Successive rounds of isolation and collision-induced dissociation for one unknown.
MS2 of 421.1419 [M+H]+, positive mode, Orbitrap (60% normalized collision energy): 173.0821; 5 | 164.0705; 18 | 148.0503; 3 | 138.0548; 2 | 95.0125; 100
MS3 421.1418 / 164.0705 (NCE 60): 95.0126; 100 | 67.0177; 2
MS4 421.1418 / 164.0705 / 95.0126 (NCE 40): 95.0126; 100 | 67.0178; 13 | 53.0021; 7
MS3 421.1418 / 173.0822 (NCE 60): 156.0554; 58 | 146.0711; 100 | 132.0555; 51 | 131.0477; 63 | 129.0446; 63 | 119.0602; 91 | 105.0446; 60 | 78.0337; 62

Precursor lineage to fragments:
C21H18FN6O3+, minus C12H8FN5O gives C9H10NO2+, minus C4H7N gives C5H3O2+
C21H18FN6O3+, minus C12H9FN2O3 gives C9H9N4+
Question: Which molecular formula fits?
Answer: C21H17FN6O3
Question: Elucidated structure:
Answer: O=C(c1ccco1)N1CCN(c2ncncc2-c2nc(-c3ccccc3F)no2)CC1
